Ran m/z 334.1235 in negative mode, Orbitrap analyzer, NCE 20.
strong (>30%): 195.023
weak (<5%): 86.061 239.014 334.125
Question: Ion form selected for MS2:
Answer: [M-H]-
Question: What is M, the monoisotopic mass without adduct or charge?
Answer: 335.1304
Question: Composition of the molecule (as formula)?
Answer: C16H21N3O3S
Question: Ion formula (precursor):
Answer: C16H20N3O3S-
Question: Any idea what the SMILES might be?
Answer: Cn1c(=O)c2cc(C(=O)NC3CCCCCC3)sc2n(C)c1=O
